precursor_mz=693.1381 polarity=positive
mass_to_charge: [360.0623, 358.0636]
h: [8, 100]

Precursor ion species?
[2M+Na]+
Which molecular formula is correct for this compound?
C15H14FN3O3S
Instrument:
Bruker timsTOF Pro 2
Collision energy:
20 eV
Collision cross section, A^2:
244.4
